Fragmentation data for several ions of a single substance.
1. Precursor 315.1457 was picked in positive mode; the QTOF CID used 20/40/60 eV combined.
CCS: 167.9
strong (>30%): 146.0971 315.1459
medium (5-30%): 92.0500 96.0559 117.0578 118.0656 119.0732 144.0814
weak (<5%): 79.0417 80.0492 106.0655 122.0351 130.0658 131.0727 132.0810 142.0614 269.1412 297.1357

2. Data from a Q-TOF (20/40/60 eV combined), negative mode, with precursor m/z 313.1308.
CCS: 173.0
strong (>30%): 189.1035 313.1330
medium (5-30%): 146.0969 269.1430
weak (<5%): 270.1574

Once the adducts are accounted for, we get 314.1384 from 315.1457 as [M+H]+; 314.1381 from 313.1308 as [M-H]-.
Determine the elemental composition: C16H18N4O3. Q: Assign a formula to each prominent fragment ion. from the [M+H]+ precursor, 146.0971 C10H12N+, 119.0732 C8H9N+, 118.0656 C8H8N+, 96.0559 C4H6N3+, 92.0500 C6H6N+. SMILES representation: O=C(O)Cn1ccc(NC(=O)C2(c3cccnc3)CCCC2)n1. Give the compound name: 2-{3-[1-(pyridin-3-yl)cyclopentaneamido]-1H-pyrazol-1-yl}acetic acid.
